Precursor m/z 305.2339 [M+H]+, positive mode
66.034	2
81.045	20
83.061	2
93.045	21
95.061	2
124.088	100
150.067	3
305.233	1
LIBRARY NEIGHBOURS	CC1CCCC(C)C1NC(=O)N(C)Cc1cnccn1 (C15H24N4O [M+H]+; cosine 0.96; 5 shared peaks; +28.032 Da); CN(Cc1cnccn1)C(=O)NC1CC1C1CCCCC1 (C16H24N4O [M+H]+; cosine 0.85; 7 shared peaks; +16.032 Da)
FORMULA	C17H28N4O
FRAGMENTS	124.088 C6H10N3+, 93.045 C5H5N2+, 81.045 C4H5N2+
SMILES	c1cncc(CN(C)C(=O)NCC2(CC(C)C)CCCC2)n1
INSTRUMENT	Bruker timsTOF Pro 2
COLLISION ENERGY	stepped 20/40/60 eV
CCS	177.7
